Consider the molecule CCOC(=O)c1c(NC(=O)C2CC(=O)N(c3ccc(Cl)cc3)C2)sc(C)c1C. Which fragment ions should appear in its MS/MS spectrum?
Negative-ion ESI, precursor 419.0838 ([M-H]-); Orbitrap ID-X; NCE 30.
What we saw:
152.0166:3 208.0161:14[C10H7ClNO2-] 208.0424:5 234.0219:36 252.0323:6[C11H10NO4S-] 280.0638:100[C13H14NO4S-] 329.0515:7[C17H14ClN2OS-] 419.0829:15[C20H20ClN2O4S-]
